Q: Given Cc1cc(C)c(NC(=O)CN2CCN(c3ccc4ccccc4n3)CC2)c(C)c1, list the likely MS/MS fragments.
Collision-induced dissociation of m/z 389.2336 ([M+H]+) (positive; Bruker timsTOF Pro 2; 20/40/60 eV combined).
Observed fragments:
128.051:21[C9H6N+] 144.082:4[C10H10N+] 145.078:6[C9H9N2+] 169.077:3[C11H9N2+] 171.093:100[C11H11N2+] 197.109:20[C13H13N2+] 226.135:10[C14H16N3+] 389.235:95[C24H29N4O+]
Collision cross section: 195.8
